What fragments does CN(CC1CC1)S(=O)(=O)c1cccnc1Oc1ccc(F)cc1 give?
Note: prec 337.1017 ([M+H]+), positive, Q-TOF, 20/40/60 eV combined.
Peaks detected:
<mass_to_charge>188.0513 337.1029 133.0453 252.0132 283.0557 160.0561 295.0554 254.0235 126.0014 84.0813 140.0498 98.0063</mass_to_charge>
<int>100 71 65 58 30 25 14 14 13 12 11 8</int>
